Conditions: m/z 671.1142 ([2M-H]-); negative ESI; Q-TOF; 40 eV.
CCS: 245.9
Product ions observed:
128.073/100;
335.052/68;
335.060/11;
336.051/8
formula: C15H16N2O3S2
smiles: c1csc(-c2nc(CC(=O)N3CCCC(C(=O)O)C3)cs2)c1
name: 1-{2-[2-(thiophen-2-yl)-1,3-thiazol-4-yl]acetyl}piperidine-3-carboxylic acid
